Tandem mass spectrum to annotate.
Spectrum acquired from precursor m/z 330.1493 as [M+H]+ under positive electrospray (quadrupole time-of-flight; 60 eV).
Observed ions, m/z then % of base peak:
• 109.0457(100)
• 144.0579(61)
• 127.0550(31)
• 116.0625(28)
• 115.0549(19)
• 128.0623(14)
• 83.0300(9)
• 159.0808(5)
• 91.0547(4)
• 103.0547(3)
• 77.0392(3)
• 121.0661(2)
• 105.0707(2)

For [M+H]+ the neutral molecule weighs 330.1493 - 1.0073 = 329.1420.
Elemental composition C19H20FNO3 (-2.1 ppm, RDBE 10), picked from 48 formulas within 10 ppm.
Taking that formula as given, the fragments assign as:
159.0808 C11H11O+, loss of C8H10FNO2
128.0623 C10H8+, loss of C9H13FNO3
116.0625 C9H8+, loss of C10H13FNO3
109.0457 C7H6F+, loss of C12H15NO3; fluorobenzyl
91.0547 C7H7+, loss of C12H14FNO3; benzyl/tropylium
This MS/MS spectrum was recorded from COc1cccc(C2CC(O)CN2C(=O)Cc2cccc(F)c2)c1, which has the formula C19H20FNO3.
